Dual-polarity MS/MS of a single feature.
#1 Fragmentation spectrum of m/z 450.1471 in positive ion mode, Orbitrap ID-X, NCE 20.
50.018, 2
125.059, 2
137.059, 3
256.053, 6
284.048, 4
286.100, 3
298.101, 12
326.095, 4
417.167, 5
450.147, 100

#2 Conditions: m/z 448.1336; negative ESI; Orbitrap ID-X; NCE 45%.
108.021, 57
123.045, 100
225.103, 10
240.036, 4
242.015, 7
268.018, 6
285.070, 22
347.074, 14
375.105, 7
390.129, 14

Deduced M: 449.1398 from 450.1471 as [M+H]+; 449.1409 from 448.1336 as [M-H]-.
1. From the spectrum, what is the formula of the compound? C24H23N3O4S
2. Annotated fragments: from the [M+H]+ precursor, 417.167 C24H23N3O4+, 326.095 C17H16N3O2S+, 298.101 C16H16N3OS+, 284.048 C14H10N3O2S+, 256.053 C13H10N3OS+
3. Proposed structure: COc1ccccc1OCC(=O)Nc1ccc2c(c1)Sc1ncccc1C(=O)N2C(C)C
